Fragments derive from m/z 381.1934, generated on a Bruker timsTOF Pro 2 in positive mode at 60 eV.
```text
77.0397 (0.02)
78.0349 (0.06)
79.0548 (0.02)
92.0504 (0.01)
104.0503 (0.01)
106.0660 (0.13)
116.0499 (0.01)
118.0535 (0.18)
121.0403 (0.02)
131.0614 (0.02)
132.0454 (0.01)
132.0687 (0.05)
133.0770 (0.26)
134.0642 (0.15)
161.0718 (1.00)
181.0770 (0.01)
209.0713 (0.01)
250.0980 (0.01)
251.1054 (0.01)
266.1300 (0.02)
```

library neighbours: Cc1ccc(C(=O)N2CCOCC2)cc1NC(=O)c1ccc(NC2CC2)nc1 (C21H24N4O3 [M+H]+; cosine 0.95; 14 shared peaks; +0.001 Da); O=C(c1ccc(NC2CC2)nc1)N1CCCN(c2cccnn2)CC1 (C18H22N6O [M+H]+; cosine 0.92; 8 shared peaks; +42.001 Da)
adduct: [M+H]+
formula: C21H24N4O3
fragments: 161.0718 C9H9N2O+; 133.0770 C8H9N2+; 118.0535 C7H6N2+
smiles: Cc1ccc(NC(=O)c2ccc(NC3CC3)nc2)cc1C(=O)N1CCOCC1
